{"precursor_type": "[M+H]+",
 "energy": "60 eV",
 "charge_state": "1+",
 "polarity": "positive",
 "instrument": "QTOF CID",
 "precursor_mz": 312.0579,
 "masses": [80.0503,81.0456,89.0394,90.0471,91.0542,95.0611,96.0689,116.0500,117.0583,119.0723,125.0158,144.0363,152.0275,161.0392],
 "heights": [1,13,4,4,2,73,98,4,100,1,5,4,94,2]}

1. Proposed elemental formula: C13H14ClN3O2S
2. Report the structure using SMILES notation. Cc1n[nH]c(C)c1S(=O)(=O)N1CCc2cc(Cl)ccc21
